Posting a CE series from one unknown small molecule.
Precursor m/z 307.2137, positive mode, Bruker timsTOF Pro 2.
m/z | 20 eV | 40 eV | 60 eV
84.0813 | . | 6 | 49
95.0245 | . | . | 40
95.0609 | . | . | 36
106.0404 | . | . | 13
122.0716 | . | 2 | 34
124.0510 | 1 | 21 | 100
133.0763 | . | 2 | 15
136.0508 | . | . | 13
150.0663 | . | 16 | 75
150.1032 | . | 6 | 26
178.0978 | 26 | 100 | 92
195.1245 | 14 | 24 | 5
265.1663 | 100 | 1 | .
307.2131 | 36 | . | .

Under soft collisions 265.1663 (C13H21N4O2+) leads; under hard collisions 124.0510 (C5H6N3O+) leads.
Adduct	[M+H]+
Formula	C16H26N4O2
Smiles	CCCC(=O)NC1CCCN(c2cncc(OC(C)C)n2)C1
Name	N-{1-[6-(propan-2-yloxy)pyrazin-2-yl]piperidin-3-yl}butanamide
